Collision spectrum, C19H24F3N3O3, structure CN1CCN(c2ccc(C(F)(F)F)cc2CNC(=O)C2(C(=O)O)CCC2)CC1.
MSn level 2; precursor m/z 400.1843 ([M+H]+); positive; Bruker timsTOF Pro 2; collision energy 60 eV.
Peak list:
70.065: 38 (C4H8N+) | 144.082: 30 | 145.089: 35 | 159.042: 23 (C8H6F3+) | 166.047: 88 | 186.053: 77 (C9H7F3N+) | 194.078: 19 (C11H10F2N+) | 198.054: 34 (C10H7F3N+) | 199.061: 36 (C10H8F3N+) | 214.085: 100 (C11H11F3N+) | 241.094: 18 (C12H12F3N2+) | 242.103: 65.
CCS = 187.6
